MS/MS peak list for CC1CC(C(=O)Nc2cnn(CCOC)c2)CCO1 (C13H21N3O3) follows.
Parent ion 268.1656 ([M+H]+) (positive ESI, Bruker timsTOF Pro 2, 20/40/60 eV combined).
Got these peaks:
strong (>30%): 142.098 [C6H12N3O+] 268.166 [C13H22N3O3+]
medium (5-30%): 79.054 [C6H7+] 81.070 [C6H9+] 83.060 [C4H7N2+] 86.060 [C4H8NO+] 110.071 [C5H8N3+] 127.076 [C7H11O2+] 140.082 [C6H10N3O+] 168.077 [C7H10N3O2+] 250.156 [C13H20N3O2+]
weak (<5%): 99.081 [C6H11O+] 136.051 [C6H6N3O+]
